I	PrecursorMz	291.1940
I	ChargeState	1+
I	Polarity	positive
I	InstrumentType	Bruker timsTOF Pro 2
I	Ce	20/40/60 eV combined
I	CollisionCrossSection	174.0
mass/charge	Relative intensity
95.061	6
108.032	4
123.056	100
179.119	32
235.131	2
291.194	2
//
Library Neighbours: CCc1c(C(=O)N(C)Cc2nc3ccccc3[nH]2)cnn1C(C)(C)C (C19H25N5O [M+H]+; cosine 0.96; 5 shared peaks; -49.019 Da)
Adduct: [M+H]+
Formula: C14H22N6O
Fragments: 179.119 C10H15N2O+, 123.056 C6H7N2O+, 95.061 C5H7N2+
Smiles: CCc1c(C(=O)NC(C)c2nc[nH]n2)cnn1C(C)(C)C
